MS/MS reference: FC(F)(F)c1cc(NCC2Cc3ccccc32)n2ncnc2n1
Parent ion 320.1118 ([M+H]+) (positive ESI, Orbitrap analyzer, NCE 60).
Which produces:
Large, 30-100%: 115.054,117.070,91.054
Small, 0-5%: 204.049,116.062
